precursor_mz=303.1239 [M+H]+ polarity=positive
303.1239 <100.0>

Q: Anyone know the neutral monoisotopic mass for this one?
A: 302.1168
Q: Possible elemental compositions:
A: C18H14N4O (-0.5 ppm), C8H12F2N10O (+0.9 ppm), C9H20ClFN4O4 (+3.0 ppm), C8H20FN4O5P (+3.6 ppm), C11H11FN10 (+4.7 ppm); 23 CHNOPSFCl formulas within 5 ppm
Q: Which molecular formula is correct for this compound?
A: C18H14N4O
Q: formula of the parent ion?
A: C18H15N4O+
Q: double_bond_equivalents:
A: 14
Q: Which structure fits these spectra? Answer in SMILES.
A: c1cnc2nc(-c3ccc(NCc4ccccn4)cc3)oc2c1
Q: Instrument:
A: Orbitrap ID-X
Q: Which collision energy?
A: NCE 20%
